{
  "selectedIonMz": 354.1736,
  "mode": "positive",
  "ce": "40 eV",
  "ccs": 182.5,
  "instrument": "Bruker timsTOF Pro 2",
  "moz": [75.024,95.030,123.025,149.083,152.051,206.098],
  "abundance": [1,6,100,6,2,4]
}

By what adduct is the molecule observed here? [M+H]+
What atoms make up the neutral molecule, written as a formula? C19H20FN5O
Exam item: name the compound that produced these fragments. 3-{[1-(2-fluorobenzoyl)piperidin-4-yl]amino}-5,6-dimethylpyridazine-4-carbonitrile
Proposed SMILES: Cc1nnc(NC2CCN(C(=O)c3ccccc3F)CC2)c(C#N)c1C
